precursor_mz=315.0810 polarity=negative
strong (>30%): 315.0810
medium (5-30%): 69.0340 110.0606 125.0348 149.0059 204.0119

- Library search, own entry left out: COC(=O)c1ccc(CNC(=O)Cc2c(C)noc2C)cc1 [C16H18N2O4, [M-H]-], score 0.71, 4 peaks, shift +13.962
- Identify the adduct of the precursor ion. [M-H]-
- If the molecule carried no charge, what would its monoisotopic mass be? 316.0882
- Formulas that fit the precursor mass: C16H16N2O3S (+0.4 ppm), C16H13F5O (-1.2 ppm), C11H17ClN6OS (+3.1 ppm), C14H21O4PS (-4.9 ppm); 34 CHNOPSFCl formulas within 5 ppm
- Empirical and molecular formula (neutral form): C16H16N2O3S
- Precursor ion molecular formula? C16H15N2O3S-
- Annotate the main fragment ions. 149.0059 C8H5OS-; 110.0606 C6H8NO-; 69.0340 C4H5O-
- Canonical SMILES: Cc1noc(C)c1CC(=O)NCc1cc(-c2ccco2)cs1
- Which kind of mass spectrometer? Orbitrap ID-X
- Collision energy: NCE 20%
